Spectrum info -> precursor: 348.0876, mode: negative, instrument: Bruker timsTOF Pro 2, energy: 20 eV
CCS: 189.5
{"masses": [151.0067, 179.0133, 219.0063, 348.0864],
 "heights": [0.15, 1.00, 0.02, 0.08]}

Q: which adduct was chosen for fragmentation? [M-H]-. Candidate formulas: C15H16ClN5O3 (+2.0 ppm), C13H20FN3O3S2 (+5.3 ppm), C18H14F3NO3 (+6.6 ppm), C16H16F5NS (+7.2 ppm); 94 CHNOPSFCl formulas within 10 ppm. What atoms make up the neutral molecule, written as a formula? C15H16ClN5O3. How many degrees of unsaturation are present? 10. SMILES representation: c1cc(Cl)ccc1-c1nnn(CC(=O)N2CCCCC2C(=O)O)n1.
